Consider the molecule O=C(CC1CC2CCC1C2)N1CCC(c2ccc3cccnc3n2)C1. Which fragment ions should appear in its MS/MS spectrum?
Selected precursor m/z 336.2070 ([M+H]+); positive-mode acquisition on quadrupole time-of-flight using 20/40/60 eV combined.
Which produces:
109.1021: 5
169.0769: 15
171.0929: 100
200.1192: 39
336.2083: 99
CCS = 178.6
